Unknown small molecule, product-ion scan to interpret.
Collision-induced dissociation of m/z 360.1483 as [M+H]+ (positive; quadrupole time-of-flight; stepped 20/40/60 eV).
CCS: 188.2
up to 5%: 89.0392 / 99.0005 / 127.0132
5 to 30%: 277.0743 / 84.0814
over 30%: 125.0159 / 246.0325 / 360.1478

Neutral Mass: 359.1401
Precursor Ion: C19H23ClN3O2+
Formula: C19H22ClN3O2
Rdbe: 10
Smiles: CN(C(=O)c1ccc(=O)n(Cc2ccccc2Cl)c1)C1CCNCC1
Name: 1-[(2-chlorophenyl)methyl]-N-methyl-6-oxo-N-(piperidin-4-yl)-1,6-dihydropyridine-3-carboxamide
